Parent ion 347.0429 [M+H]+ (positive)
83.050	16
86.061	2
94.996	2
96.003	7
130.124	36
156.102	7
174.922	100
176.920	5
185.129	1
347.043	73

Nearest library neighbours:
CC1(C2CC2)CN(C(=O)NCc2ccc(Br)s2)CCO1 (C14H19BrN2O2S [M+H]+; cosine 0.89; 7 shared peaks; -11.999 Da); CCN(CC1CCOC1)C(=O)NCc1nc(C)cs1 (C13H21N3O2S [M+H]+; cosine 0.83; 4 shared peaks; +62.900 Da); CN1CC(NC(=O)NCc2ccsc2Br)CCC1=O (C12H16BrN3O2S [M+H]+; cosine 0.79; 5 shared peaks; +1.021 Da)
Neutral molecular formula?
C13H19BrN2O2S
Main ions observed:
174.922 C5H4BrS+; 156.102 C8H14NO2+; 130.124 C7H16NO+; 96.003 C5H4S+; 83.050 C5H7O+
Proposed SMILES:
CCN(CC1CCOC1)C(=O)NCc1cc(Br)cs1
Instrument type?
Bruker timsTOF Pro 2
Energy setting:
stepped 20/40/60 eV
CCS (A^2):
171.5
